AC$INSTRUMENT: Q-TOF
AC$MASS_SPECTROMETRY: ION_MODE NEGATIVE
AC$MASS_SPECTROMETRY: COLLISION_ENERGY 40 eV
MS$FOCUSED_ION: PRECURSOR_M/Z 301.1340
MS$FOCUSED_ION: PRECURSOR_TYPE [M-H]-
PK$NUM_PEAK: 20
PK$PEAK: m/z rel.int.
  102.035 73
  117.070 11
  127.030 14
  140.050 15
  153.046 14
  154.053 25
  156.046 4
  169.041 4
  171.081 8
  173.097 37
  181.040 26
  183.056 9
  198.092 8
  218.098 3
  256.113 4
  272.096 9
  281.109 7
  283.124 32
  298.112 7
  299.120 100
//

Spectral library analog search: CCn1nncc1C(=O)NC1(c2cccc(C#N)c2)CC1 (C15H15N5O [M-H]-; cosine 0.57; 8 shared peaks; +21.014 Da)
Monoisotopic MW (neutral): 302.1419
Chemical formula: C20H18N2O
Annotate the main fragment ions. 283.124 C20H15N2-, 183.056 C11H7N2O-, 154.053 C10H6N2-, 153.046 C10H5N2-, 140.050 C10H6N-, 127.030 C8H3N2-, 117.070 C9H9-, 102.035 C7H4N-
Losses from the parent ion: H2O (water) to 283.124
Connectivity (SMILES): c1(C2(NC(=O)c3ccc4c(c3)CCC4)CC2)cccc(C#N)c1
